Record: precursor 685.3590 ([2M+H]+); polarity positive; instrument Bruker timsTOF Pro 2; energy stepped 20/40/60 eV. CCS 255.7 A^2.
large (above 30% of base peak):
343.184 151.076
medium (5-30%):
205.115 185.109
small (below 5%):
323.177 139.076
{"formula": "C17H24F2N2O3", "smiles": "C1CC(F)(F)CCC1CNC(=O)NCc1ccc(OC)c(OC)c1", "name": "1-[(4,4-difluorocyclohexyl)methyl]-3-[(3,4-dimethoxyphenyl)methyl]urea"}
